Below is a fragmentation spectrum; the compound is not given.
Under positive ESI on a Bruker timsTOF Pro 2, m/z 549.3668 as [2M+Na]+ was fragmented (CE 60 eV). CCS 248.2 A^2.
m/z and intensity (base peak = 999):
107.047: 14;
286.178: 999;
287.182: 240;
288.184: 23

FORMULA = C16H25NO2
SMILES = C1C2CC3CC1CN(C(=O)C1(O)CCCC1)C(C3)C2
NAME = 1-{4-azatricyclo[4.3.1.1,3,8]undecane-4-carbonyl}cyclopentan-1-ol
